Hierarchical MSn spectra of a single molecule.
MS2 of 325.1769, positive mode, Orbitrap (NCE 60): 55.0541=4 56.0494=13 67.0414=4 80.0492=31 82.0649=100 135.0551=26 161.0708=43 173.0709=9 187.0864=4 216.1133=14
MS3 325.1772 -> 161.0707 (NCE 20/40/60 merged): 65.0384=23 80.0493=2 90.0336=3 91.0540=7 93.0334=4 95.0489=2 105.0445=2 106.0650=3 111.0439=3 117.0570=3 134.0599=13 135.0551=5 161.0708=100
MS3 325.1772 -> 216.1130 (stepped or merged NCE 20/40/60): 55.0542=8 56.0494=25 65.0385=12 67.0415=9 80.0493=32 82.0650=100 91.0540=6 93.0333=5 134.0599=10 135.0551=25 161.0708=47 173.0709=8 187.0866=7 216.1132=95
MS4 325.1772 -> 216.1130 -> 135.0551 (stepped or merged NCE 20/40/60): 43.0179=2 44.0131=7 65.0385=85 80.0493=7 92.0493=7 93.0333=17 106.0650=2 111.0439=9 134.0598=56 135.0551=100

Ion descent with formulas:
C17H21N6O+ -(C8H12N4)-> C9H9N2O+
C17H21N6O+ -(C5H7N3)-> C12H14N3O+ -(C5H7N)-> C7H7N2O+
{"adduct": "[M+H]+", "formula": "C17H20N6O", "smiles": "c1ccc2oc(N3CCN(Cc4nnc5n4CCC5)CC3)nc2c1"}
